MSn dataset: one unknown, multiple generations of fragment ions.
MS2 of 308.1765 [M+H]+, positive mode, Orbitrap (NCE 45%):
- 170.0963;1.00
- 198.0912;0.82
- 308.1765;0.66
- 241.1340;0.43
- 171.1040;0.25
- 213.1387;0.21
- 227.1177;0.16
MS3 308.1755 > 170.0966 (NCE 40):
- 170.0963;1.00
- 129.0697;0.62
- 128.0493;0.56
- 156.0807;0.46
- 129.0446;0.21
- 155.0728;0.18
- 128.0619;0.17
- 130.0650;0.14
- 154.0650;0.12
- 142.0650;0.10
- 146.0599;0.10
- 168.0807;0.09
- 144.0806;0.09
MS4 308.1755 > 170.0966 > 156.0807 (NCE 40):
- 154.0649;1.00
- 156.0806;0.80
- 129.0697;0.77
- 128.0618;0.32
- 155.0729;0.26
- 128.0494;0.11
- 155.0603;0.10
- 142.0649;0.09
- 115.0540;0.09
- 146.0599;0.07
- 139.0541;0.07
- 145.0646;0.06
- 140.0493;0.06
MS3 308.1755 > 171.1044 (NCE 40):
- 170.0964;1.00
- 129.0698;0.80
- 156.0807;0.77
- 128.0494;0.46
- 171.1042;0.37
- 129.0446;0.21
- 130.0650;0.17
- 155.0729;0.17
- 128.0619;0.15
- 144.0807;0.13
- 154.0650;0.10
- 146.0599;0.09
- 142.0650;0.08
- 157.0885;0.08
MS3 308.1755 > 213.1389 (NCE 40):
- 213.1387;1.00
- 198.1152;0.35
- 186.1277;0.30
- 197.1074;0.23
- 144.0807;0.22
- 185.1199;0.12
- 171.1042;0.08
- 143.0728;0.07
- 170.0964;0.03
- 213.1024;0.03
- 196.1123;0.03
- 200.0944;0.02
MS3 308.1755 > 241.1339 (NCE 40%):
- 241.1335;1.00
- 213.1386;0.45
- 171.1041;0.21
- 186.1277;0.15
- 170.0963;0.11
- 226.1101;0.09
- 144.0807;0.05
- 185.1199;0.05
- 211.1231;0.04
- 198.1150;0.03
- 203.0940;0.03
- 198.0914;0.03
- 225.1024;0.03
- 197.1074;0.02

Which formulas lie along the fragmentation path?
C19H22N3O+ -(C7H10N2O)-> C12H12N+ -(CH2)-> C11H10N+
C19H22N3O+ -(C7H9N2O)-> C12H13N+
C19H22N3O+ -(C5H5NO)-> C14H17N2+
C19H22N3O+ -(C4H5N)-> C15H17N2O+
Composition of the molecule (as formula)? C19H21N3O. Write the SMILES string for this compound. CC(C)c1cc(C(=O)NCCn2cccc2)c2ccccc2n1.
